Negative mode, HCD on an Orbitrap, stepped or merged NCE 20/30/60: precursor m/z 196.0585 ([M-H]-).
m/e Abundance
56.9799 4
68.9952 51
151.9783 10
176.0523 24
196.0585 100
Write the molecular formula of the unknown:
C7H10F3NO2
Q: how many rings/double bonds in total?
2
Enter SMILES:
C1(C(=O)O)CCN(CC(F)(F)F)C1
